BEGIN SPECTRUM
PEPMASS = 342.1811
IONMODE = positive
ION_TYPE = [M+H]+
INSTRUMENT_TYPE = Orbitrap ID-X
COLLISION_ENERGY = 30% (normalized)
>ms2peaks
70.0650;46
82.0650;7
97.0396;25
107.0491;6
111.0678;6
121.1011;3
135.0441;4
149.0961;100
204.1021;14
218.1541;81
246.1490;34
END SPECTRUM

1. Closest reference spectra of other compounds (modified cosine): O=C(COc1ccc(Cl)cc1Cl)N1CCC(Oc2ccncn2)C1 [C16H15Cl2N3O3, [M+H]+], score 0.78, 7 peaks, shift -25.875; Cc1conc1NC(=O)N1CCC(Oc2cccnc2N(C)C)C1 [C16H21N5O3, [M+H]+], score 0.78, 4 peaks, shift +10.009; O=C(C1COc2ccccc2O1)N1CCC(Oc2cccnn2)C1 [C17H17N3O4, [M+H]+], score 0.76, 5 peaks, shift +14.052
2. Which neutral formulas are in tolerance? C17H25F2N3S (+0.3 ppm), C19H23N3O3 (-0.3 ppm), C16H27ClF3NO (+1.5 ppm), C12H23N9OS (-2.4 ppm), C12H29ClN5O2P (-2.7 ppm); 19 CHNOPSFCl formulas within 5 ppm
3. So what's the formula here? C19H23N3O3
4. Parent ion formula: C19H24N3O3+
5. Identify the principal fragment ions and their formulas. 246.1490 C15H20NO2+; 218.1541 C14H20NO+; 149.0961 C10H13O+; 97.0396 C4H5N2O+; 70.0650 C4H8N+
6. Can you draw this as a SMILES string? CC(C)c1ccc(OCC(=O)N2CCC(Oc3ncccn3)C2)cc1
